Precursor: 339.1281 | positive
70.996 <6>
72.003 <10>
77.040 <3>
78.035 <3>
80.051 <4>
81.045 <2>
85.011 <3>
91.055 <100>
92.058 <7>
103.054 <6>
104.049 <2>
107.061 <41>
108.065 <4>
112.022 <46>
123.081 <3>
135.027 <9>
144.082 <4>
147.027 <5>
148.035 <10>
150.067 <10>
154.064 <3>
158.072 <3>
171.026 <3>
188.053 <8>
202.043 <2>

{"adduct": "[M+H]+", "candidate_formulas": "C18H18N4OS (+2.0 ppm), C16H25Cl2FO2 (-2.2 ppm), C11H19FN4O7 (-8.7 ppm); 69 CHNOPSFCl formulas within 10 ppm", "formula": "C18H18N4OS", "fragments": "188.053 C11H10NS+, 150.067 C7H8N3O+, 112.022 C5H6NS+, 107.061 C6H7N2+, 91.055 C7H7+, 77.040 C6H5+", "smiles": "Cc1nccc(CNC(=O)c2sc(Cc3ccccc3)nc2C)n1", "instrument": "Bruker timsTOF Pro 2", "collision_energy": "60 eV", "ccs": "187.3"}
